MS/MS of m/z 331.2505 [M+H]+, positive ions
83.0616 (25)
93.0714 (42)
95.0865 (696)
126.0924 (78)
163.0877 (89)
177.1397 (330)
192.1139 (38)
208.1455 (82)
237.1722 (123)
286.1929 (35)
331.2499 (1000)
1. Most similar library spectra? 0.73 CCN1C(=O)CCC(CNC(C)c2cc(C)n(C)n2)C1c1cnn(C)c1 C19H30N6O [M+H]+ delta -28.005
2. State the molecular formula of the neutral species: C19H30N4O
3. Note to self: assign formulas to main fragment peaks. 237.1722 C12H21N4O+, 177.1397 C11H17N2+, 95.0865 C7H11+
4. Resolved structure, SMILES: C1CC1C(NCC1CCC(=O)N(CC)C1c1nccn1C)C1CC1
5. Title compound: (5R,6S)-5-{[(dicyclopropylmethyl)amino]methyl}-1-ethyl-6-(1-methyl-1H-imidazol-2-yl)piperidin-2-one
6. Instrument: Bruker timsTOF Pro 2
7. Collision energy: 20 eV
8. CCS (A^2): 181.5
